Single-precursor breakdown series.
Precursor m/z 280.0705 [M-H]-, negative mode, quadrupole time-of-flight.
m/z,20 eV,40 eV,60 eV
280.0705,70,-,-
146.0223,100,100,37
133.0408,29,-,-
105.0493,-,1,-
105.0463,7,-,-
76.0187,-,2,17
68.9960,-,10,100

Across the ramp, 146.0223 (C6H3F3N-) is the base peak at the low end and 68.9960 (CF3-) at the high end.
Q: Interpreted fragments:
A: 146.0223 C6H3F3N-; 133.0408 C7H5N2O-; 76.0187 C5H2N-; 68.9960 CF3-
Q: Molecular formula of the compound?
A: C13H10F3N3O
Q: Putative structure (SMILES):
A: c1cc(C(=O)NCc2ccccn2)cnc1C(F)(F)F
Q: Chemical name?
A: N-[(pyridin-2-yl)methyl]-6-(trifluoromethyl)pyridine-3-carboxamide
